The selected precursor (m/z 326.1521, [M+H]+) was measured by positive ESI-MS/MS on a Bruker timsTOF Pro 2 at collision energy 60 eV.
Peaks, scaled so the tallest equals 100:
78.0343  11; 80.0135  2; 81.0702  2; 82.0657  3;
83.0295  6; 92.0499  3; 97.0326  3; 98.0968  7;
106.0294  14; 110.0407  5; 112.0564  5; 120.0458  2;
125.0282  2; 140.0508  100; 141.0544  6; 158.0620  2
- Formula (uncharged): C15H20FN3O4
- Label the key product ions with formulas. 140.0508 C7H7FNO+, 112.0564 C6H7FN+, 110.0407 C6H5FN+, 98.0968 C6H12N+, 78.0343 C5H4N+
- Structure, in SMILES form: COc1ccnc(CNC(=O)N2CCC(C)(C(=O)O)CC2)c1F
